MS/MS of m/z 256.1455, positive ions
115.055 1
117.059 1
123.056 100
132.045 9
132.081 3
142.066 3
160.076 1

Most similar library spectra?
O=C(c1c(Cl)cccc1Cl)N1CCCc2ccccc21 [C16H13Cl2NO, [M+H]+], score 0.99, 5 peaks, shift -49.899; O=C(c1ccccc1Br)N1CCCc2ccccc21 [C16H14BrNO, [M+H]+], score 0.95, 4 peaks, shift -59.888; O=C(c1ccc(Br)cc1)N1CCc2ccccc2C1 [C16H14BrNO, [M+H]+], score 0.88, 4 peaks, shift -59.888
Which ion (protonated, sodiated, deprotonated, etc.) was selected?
[M+H]+
Anyone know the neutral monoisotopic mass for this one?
255.1372
What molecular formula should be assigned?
C15H17N3O
Present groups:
amide, benzene ring, pyrazole
Resolved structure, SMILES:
Cc1c(C(=O)N2CCCc3ccccc32)cnn1C
Instrument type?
Bruker timsTOF Pro 2
CE:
40 eV
